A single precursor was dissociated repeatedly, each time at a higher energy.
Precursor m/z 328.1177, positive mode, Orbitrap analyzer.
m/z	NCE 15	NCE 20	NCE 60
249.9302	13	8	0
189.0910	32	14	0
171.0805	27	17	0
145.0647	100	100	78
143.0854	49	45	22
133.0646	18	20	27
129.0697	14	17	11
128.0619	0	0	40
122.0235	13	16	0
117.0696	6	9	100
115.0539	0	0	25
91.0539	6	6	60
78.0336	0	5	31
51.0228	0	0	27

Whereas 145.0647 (C10H9O+) is the most intense fragment under gentle conditions, 117.0696 (C9H9+) prevails under harsh ones.
{"adduct": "[M+H]+", "fragments": "189.0910 C12H13O2+, 171.0805 C12H11O+, 145.0647 C10H9O+, 143.0854 C11H11+, 133.0646 C9H9O+, 129.0697 C10H9+, 128.0619 C10H8+, 122.0235 C6H4NO2+", "formula": "C18H17NO5", "class": "Benzenoids > Benzene and substituted derivatives > Nitrobenzenes", "smiles": "O=C1OC(COc2ccccc2[N+](=O)[O-])CC1Cc1ccccc1", "name": "3BDO"}
